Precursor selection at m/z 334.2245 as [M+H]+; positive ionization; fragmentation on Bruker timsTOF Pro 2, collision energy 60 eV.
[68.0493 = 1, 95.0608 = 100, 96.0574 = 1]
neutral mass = 333.2165
candidate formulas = C17H27N5O2 (+2.2 ppm), C12H27F4N5O (+6.2 ppm), C16H31NO6 (+6.3 ppm), C14H28F5N3 (-9.3 ppm), C15H26F3N5 (+9.6 ppm); 13 CHNOPSFCl formulas within 10 ppm
formula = C17H27N5O2
rdbe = 7
smiles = CNC(=O)C1(C(=O)N2CCCN(Cc3cnn(C)c3)CC2)CCC1
